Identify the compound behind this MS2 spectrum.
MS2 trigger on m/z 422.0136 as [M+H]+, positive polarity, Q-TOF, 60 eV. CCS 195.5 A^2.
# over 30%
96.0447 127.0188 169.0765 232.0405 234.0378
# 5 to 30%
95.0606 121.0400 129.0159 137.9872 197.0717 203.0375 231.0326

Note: [M+H]+ assumed; M = 422.0136 - 1.0073 = 421.0063 Da.
Accurate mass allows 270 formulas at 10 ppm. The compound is C18H13Cl2N3O3S (+2.0 ppm, 13 rings plus double bonds).
How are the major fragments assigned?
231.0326 C12H8ClN2O+, loss of C6H6ClNO2S
197.0717 C12H9N2O+, loss of C6H5Cl2NO2S
169.0765 C11H9N2+, loss of C7H5Cl2NO3S
121.0400 C6H5N2O+, loss of C12H9Cl2NO2S
95.0606 C5H7N2+, loss of C13H7Cl2NO3S
Solution: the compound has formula C18H13Cl2N3O3S and SMILES O=C(Nc1cccnc1)c1cc(S(=O)(=O)Nc2ccc(Cl)cc2)ccc1Cl.
